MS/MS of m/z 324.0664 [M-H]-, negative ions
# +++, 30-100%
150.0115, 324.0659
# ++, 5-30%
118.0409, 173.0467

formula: C16H12ClN5O
fragments: 173.0467 C8H5N4O-; 150.0115 C8H5ClN-; 118.0409 C6H4N3-
smiles: O=C(NCc1nnc2ccccn12)c1[nH]c2ccccc2c1Cl
instrument: Bruker timsTOF Pro 2
collision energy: stepped 20/40/60 eV
ccs: 176.0
